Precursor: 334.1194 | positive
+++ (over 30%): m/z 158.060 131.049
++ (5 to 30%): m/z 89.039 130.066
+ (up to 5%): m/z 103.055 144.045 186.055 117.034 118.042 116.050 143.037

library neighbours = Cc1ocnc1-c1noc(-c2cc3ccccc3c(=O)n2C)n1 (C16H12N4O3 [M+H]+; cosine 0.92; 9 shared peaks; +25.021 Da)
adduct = [M+H]+
formula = C19H15N3O3
fragments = 158.060 C10H8NO+; 144.045 C9H6NO+; 130.066 C9H8N+; 89.039 C7H5+
smiles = COc1ccccc1-c1noc(-c2cc3ccccc3c(=O)n2C)n1
name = 3-[3-(2-methoxyphenyl)-1,2,4-oxadiazol-5-yl]-2-methyl-1,2-dihydroisoquinolin-1-one
instrument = Bruker timsTOF Pro 2
collision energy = 40 eV
ccs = 182.3
